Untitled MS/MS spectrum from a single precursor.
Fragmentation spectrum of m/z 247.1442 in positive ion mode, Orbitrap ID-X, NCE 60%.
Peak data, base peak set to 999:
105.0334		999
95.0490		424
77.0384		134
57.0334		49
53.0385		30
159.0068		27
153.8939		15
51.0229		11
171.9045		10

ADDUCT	[M+H]+
FORMULA	C14H18N2O2
SMILES	CCC(=O)N1CCN(C(=O)c2ccccc2)CC1
NAME	Sunifiram
